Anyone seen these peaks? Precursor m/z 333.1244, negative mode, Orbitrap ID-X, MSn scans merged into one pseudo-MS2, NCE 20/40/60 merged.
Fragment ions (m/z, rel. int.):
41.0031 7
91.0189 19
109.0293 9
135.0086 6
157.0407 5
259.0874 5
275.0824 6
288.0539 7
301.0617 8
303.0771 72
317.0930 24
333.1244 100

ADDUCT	[M-H]-
CANDIDATE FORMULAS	C20H18N2O3 (-0.2 ppm), C11H20FN6O3P (-0.5 ppm), C17H22ClF3O (+1.6 ppm), C8H18F4N8S (+1.6 ppm), C8H21F2N6O4P (-3.9 ppm); 29 CHNOPSFCl formulas within 5 ppm
FORMULA	C20H18N2O3
PRECURSOR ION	C20H17N2O3-
FRAGMENTS	317.0930 C19H13N2O3-, 303.0771 C18H11N2O3-, 275.0824 C17H11N2O2-, 259.0874 C17H11N2O-
CLASS	Organoheterocyclic compounds / Benzopyrans
SMILES	CC(C)c1oc2cc(O)ccc2c(=O)c1-c1nc2ccccc2n1C
